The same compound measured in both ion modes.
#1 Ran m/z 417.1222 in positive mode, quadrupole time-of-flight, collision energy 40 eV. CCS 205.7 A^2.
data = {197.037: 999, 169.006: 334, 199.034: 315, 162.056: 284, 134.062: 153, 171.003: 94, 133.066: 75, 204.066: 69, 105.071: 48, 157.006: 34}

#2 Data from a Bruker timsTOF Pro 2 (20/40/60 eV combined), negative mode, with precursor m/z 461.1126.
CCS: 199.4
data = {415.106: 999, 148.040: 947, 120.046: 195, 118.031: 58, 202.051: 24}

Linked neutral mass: 416.1149 from 417.1222 as [M+H]+, 416.1144 from 461.1126 as [M+HCOO]-
Which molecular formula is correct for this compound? C21H21ClN2O5. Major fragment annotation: from the [M+HCOO]- precursor, 415.106 C21H20ClN2O5-; 148.040 C8H6NO2-; 120.046 C7H6NO-; 118.031 C7H4NO-. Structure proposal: O=C(CCN1C(=O)COc2ccccc21)NCc1cc(Cl)c2c(c1)OCCCO2.
